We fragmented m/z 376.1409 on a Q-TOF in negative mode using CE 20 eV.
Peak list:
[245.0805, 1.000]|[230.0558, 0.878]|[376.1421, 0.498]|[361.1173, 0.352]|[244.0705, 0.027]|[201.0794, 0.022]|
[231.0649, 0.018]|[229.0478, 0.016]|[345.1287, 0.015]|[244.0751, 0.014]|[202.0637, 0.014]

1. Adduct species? [M-H]-
2. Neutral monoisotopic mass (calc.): 377.1488
3. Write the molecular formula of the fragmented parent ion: C20H18N5O3-
4. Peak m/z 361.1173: C19H15N5O3-
5. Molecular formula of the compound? C20H19N5O3
6. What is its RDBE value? 14
7. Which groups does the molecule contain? amide, methoxy, benzene ring, pyridine, imidazole, pyrazole
8. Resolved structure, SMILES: COc1ccc(NC(=O)c2cnn(C)c2)cc1OCc1cn2ccccc2n1
